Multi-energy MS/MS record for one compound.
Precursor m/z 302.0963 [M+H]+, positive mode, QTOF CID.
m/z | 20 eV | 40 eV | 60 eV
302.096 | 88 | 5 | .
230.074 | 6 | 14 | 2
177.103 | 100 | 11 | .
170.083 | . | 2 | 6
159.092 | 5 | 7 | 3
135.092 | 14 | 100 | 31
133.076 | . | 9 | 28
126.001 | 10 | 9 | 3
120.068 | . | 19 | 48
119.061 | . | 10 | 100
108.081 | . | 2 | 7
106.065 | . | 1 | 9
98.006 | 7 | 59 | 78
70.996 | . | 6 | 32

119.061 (C7H7N2+) becomes the base peak at high energy, while 177.103 (C10H13N2O+) holds that role at low energy.
Q: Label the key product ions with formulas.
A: 230.074 C12H12N3S+, 177.103 C10H13N2O+, 135.092 C8H11N2+, 133.076 C8H9N2+, 120.068 C7H8N2+, 119.061 C7H7N2+, 98.006 C4H4NS+
Q: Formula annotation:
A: C15H15N3O2S
Q: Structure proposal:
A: CN1C(=O)CCN(C(=O)Cc2cscn2)c2ccccc21
